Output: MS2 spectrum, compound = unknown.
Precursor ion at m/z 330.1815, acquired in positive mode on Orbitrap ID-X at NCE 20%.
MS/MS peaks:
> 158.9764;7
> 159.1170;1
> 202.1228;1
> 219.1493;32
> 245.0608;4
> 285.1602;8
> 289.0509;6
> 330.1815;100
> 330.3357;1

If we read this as [M+H]+, the neutral should be 330.1815 - 1.0073 = 329.1742 Da.
There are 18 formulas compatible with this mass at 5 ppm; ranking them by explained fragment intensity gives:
C9H25FN7O3P +0.5 ppm, 72%
C18H23N3O3 +0.9 ppm, 72%
C12H24N7O2P +4.0 ppm, 72%
C15H24FN3O4 -2.6 ppm, 70%
Tied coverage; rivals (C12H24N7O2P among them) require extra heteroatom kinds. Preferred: C18H23N3O3, +0.9 ppm, RDBE 9.
Consistent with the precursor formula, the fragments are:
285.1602 C17H21N2O2+, loss of formamide (or NH3 + CO) (CH3NO)
219.1493 C13H19N2O+, loss of C5H5NO2
Assigned: Lenalidomide-C5-NH2 / C18H23N3O3 / C(CCCCN)c1cccc2c1CN(C1CCC(=O)NC1=O)C2=O
